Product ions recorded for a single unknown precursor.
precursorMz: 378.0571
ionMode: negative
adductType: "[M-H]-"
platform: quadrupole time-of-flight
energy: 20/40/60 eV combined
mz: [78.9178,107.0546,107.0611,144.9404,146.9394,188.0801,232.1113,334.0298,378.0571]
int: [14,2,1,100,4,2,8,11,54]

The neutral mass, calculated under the [M-H]- assumption, is 378.0571 + 1.0073 = 379.0644 Da.
Elemental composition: C15H18BrN5O2, 0.0 ppm, RDBE 9.
Interpretation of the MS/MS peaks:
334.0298 C13H13BrN5O-, loss of C2H4O
232.1113 C12H14N3O2-, loss of C3H3BrN2
144.9404 C3H2BrN2-, loss of C12H15N3O2
78.9178 Br-, loss of C15H17N5O2; bromide
These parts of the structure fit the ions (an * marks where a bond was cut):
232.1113 *C1CN(C(=O)c2n[nH]c3c2CC(C)OC3C)C1
144.9404 *n1cc(Br)cn1
Record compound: rac-4-bromo-1-{1-[(5R,7S)-5,7-dimethyl-1H,4H,5H,7H-pyrano[3,4-c]pyrazole-3-carbonyl]azetidin-3-yl}-1H-pyrazole [C15H18BrN5O2] CC1Cc2c(C(=O)N3CC(n4cc(Br)cn4)C3)n[nH]c2C(C)O1
